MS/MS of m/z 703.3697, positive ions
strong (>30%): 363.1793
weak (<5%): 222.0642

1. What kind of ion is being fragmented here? [2M+Na]+
2. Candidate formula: C19H24N4O2
3. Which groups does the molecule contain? urea; benzene ring; morpholine; pyrazole
4. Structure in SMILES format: Cn1cc(-c2ccccc2)c(NC(=O)N2CCOCC2C2CCC2)n1
5. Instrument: Bruker timsTOF Pro 2
6. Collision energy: 40 eV
7. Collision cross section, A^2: 275.7
